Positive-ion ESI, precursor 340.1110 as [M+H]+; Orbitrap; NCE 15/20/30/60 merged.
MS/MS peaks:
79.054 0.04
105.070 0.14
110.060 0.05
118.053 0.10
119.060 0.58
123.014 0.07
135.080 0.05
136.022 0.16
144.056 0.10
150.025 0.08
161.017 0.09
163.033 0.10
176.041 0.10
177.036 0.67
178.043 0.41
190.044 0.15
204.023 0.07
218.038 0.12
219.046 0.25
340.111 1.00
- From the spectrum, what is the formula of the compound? C18H17N3O2S
- Top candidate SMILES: Cc1ccc(OCC(=O)Nc2ncc(-c3ccccn3)s2)c(C)c1
